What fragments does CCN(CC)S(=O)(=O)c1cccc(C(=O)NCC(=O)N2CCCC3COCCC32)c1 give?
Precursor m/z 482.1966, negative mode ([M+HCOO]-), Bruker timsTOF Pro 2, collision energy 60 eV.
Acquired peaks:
Intense (>30%)	136.044 [C4H10NO2S-],159.032,251.085 [C12H15N2O2S-],295.075 [C13H15N2O4S-],131.037,162.001 [C8H4NOS-],195.000 [C8H5NO3S-],115.042 [C8H5N-]
Moderate (5-30%)	179.003,147.031,223.058,222.993
Ion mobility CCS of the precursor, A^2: 206.8
